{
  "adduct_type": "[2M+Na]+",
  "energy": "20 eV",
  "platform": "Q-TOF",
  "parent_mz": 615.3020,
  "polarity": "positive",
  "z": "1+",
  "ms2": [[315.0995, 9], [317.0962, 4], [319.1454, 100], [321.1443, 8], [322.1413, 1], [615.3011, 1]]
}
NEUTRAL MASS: 296.1558
FORMULA: C15H24N2O2S
RDBE: 5
